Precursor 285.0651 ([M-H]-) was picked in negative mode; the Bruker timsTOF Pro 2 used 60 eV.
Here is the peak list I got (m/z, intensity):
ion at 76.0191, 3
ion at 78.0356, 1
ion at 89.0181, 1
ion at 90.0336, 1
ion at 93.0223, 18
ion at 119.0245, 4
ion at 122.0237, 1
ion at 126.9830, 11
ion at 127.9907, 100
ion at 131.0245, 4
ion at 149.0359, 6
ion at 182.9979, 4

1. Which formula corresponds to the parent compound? C12H15ClN2O4
2. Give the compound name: 2-{[5-chloro-6-(2-methylpropoxy)pyridin-3-yl]formamido}acetic acid
3. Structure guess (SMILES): C(=O)(NCC(=O)O)c1cnc(OCC(C)C)c(Cl)c1
